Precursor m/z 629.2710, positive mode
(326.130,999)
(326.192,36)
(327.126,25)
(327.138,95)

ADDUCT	[2M+Na]+
FORMULA	C16H21N3OS
RDBE	8
INSTRUMENT	Bruker timsTOF Pro 2
COLLISION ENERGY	20 eV
CCS	245.8
